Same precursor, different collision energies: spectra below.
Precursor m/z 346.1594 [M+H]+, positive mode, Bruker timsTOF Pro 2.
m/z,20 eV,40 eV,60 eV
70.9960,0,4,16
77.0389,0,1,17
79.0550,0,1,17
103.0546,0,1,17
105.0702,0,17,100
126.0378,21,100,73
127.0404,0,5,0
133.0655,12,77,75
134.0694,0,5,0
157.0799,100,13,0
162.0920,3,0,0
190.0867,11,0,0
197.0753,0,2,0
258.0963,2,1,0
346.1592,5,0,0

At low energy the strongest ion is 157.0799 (C7H13N2S+), but at high energy 105.0702 (C8H9+) outgrows it.
Assigned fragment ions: 190.0867 C11H12NO2+, 157.0799 C7H13N2S+, 133.0655 C9H9O+, 126.0378 C6H8NS+, 105.0702 C8H9+, 103.0546 C8H7+, 77.0389 C6H5+. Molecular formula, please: C18H23N3O2S. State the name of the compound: 2-[(3,5-dimethylphenyl)formamido]-N-[(2-ethyl-1,3-thiazol-4-yl)methyl]-N-methylacetamide. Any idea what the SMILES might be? c1c(C)cc(C)cc1C(=O)NCC(=O)N(C)Cc1csc(CC)n1.
